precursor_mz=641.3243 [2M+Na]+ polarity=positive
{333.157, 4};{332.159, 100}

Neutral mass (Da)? 309.1689
Q: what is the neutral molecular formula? C15H23N3O4
Peak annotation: 332.159 C15H23N3NaO4+
Instrument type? Bruker timsTOF Pro 2
Which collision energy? 40 eV
Collision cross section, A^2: 245.6
